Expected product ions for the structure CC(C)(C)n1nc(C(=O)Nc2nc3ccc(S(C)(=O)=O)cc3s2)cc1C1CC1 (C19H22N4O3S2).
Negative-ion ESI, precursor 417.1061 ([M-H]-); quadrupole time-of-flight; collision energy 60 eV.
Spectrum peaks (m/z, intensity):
> 30 %:
148.0107, 226.9962
5–30 %:
211.9722, 282.0584
≤ 5 %:
164.0053, 199.9848
CCS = 215.6
